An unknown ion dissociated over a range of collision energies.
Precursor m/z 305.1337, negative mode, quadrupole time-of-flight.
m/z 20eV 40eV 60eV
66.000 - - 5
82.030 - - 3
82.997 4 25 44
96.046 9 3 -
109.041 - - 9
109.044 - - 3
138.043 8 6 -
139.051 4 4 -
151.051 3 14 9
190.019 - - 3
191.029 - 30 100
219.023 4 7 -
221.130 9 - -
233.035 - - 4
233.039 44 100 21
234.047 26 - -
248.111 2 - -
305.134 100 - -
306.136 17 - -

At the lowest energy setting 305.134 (C16H21N2O2S-) is the base peak; at the highest, 191.029 (C9H7N2OS-) is.
Determine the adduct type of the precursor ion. [M-H]-. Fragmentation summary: 234.047 C11H10N2O2S-, 233.039 C11H9N2O2S-, 191.029 C9H7N2OS-, 151.051 C7H7N2O2-, 82.997 C4H3S-. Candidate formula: C16H22N2O2S. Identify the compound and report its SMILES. Cc1noc(C)c1C(=O)NC(c1cccs1)C(CC)CC. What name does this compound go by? N-[2-ethyl-1-(thiophen-2-yl)butyl]-3,5-dimethyl-1,2-oxazole-4-carboxamide.
